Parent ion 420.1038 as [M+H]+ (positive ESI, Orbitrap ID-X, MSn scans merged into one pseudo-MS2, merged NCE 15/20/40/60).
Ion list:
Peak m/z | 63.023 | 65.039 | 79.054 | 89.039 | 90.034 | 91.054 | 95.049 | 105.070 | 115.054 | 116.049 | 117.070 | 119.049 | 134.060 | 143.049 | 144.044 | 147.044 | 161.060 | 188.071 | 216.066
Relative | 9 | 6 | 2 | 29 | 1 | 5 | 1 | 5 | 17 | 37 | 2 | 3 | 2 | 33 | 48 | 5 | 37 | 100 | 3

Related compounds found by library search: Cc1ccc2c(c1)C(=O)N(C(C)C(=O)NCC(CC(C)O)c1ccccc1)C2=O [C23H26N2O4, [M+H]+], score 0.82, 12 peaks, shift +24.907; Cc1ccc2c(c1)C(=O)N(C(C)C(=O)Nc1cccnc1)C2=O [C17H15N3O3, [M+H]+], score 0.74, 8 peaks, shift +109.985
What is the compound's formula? C19H18FN3O5S
Can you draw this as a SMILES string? S(C)(=O)(=O)Nc1cc(NC(=O)C(C)N2C(=O)c3ccc(C)cc3C2=O)ccc1F
